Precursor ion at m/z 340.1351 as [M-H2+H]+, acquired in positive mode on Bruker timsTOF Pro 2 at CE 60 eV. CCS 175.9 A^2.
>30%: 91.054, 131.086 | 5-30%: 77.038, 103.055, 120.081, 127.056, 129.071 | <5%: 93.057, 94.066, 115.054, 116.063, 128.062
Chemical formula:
C20H23NO2S
Fragment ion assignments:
131.086 C10H11+; 129.071 C10H9+; 120.081 C8H10N+; 103.055 C8H7+; 91.054 C7H7+
Lost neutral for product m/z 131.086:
C10H11NO2S
Notable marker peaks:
91.054 = benzyl/tropylium, 77.038 = phenyl
Substructures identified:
amide, benzene ring
Which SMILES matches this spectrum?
O=C(Nc1cccc(CS(C)=O)c1C)C1CCCc2ccccc21
